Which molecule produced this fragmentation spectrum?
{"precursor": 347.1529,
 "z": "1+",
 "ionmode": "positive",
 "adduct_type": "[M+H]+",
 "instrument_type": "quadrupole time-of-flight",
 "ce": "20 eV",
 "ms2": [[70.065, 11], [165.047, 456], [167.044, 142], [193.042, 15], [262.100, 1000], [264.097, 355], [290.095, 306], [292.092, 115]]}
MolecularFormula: C19H23ClN2O2. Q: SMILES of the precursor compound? O=C(NC1CC1)C1CCCN1C(=O)C1(c2cccc(Cl)c2)CCC1.
